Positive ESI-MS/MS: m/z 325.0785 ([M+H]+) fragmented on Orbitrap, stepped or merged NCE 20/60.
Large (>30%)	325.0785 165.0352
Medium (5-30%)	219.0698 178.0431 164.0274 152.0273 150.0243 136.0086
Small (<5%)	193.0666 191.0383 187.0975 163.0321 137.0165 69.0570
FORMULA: C13H16N4O2S2
SMILES: O=S(=O)(C1CC1)N1CCN(c2nc3cnccc3s2)CC1
